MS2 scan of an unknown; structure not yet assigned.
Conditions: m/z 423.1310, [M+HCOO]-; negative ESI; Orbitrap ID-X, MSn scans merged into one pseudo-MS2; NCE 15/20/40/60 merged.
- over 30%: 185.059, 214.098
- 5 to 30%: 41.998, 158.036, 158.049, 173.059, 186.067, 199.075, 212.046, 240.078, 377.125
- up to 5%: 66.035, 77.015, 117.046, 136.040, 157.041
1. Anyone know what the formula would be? C20H18N4O4
2. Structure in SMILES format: O=C(Nc1ccc2c(c1)OCO2)Nc1ccc2nc3n(c(=O)c2c1)CCCC3
3. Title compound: 3-(2H-1,3-BENZODIOXOL-5-YL)-1-{11-OXO-6H,7H,8H,9H,11H-PYRIDO[2,1-B]QUINAZOLIN-2-YL}UREA
